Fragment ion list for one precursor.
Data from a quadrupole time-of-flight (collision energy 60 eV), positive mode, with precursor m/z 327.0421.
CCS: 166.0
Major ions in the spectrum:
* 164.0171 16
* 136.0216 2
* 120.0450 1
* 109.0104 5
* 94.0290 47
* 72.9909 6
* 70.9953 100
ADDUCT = [M+H]+
NEUTRAL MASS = 326.0337
PRECURSOR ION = C14H10F3N2O2S+
FRAGMENTS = 94.0290 C5H4NO+
FORMULA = C14H9F3N2O2S
RDBE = 10
GROUPS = pyridine; furan; thiazole; trifluoromethyl
NAME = 1-{[2-(furan-3-yl)-1,3-thiazol-4-yl]methyl}-5-(trifluoromethyl)-1,2-dihydropyridin-2-one
SMILES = O=c1ccc(C(F)(F)F)cn1Cc1csc(-c2ccoc2)n1
